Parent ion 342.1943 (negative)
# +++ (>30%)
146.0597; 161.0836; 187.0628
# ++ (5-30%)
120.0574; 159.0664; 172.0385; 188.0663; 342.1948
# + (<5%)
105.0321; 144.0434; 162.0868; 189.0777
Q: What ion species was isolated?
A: [M-H]-
Q: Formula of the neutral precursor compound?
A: C18H25N5O2
Q: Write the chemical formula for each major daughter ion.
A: 189.0777 C9H9N4O-; 187.0628 C9H7N4O-; 161.0836 C8H9N4-; 159.0664 C8H7N4-
Q: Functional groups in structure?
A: urea, pyridine, pyrrolidine, pyrazole
Q: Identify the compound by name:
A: N-{1,3-dimethyl-1H-pyrazolo[3,4-b]pyridin-5-yl}-2-(oxan-4-yl)pyrrolidine-1-carboxamide
Q: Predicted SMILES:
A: Cc1nn(C)c2ncc(NC(=O)N3CCCC3C3CCOCC3)cc12
Q: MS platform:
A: Bruker timsTOF Pro 2
Q: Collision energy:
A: 40 eV
Q: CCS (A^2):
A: 192.6
